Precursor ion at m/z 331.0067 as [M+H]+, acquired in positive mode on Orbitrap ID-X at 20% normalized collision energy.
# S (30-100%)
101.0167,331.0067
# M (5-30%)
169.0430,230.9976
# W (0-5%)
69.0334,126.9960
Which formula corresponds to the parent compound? C13H12Cl2N2O2S
Which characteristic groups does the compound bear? amide; benzene ring; thiazole; aryl chloride
Structure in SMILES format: O=C(CCCOc1ccc(Cl)cc1Cl)Nc1nccs1
Which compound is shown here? 4-(2,4-dichlorophenoxy)-N-(1,3-thiazol-2-yl)butanamide
